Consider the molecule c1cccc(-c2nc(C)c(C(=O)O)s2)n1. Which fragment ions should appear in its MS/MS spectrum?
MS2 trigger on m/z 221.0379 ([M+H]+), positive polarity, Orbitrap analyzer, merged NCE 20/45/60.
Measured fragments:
+++ above 30% of base peak at m/z 221.038 [C10H9N2O2S+].
++ 5-30% at m/z 44.979, 70.995, 73.011, 96.044, 105.045, 110.060, 177.048 [C9H9N2S+].
